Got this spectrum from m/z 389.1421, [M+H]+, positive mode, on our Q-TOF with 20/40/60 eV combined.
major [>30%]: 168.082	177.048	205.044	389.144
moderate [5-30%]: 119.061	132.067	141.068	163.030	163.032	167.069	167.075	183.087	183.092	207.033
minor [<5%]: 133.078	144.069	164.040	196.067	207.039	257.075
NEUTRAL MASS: 388.1358
FORMULA: C22H20N4OS
FRAGMENTS: 205.044 C10H9N2OS+; 183.092 C12H11N2+; 177.048 C9H9N2S+; 168.082 C12H10N+; 132.067 C8H8N2+
GROUPS: amide; thioether; benzene ring; pyridine; imidazole
SMILES: Cn1c(SCC(=O)NCc2ccc(-c3ccncc3)cc2)nc2ccccc21
NAME: 2-[(1-methyl-1H-1,3-benzodiazol-2-yl)sulfanyl]-N-{[4-(pyridin-4-yl)phenyl]methyl}acetamide
